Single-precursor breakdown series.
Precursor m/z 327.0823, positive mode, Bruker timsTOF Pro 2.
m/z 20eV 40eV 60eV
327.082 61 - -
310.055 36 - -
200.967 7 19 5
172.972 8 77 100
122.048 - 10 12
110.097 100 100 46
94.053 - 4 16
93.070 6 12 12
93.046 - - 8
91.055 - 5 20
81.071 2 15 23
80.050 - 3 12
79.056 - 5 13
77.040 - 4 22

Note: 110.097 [C7H12N+] is the top peak at low CE, replaced by 172.972 [C5H6BrN2+] once the energy is high.
Question: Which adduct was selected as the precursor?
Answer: [M+H]+
Question: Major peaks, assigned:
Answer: 310.055 C13H17BrN3O+, 200.967 C6H6BrN2O+, 172.972 C5H6BrN2+, 122.048 C6H6N2O+, 110.097 C7H12N+, 94.053 C5H6N2+, 93.070 C7H9+, 91.055 C7H7+
Question: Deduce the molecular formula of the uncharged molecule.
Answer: C13H19BrN4O
Question: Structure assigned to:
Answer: 1-{8-amino-6-azaspiro[3.4]octan-6-yl}-2-(4-bromo-1-methyl-1H-pyrazol-5-yl)ethan-1-one
Question: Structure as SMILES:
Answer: Cn1ncc(Br)c1CC(=O)N1CC(N)C2(CCC2)C1
